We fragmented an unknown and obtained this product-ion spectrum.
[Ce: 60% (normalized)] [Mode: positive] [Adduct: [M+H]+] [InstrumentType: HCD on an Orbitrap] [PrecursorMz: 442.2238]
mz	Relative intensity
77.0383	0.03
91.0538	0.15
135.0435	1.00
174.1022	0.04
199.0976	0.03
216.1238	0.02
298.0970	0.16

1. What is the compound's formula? C26H27N5O2
2. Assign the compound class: Piperidines
3. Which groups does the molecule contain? amide, methoxy, benzene ring, pyridine, piperidine
4. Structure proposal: COc1ccccc1C(=O)N1CCCC2(C1)Nc1cccnc1N=C2NCc1ccccc1
